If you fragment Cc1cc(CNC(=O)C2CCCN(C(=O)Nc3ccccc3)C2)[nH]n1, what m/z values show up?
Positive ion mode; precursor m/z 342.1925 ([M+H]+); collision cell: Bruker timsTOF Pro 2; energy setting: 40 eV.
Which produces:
84.0820[8], 95.0613[100], 111.0926[6], 112.0768[7],
112.0886[3], 163.0400[3], 164.0435[4], 205.1455[3]
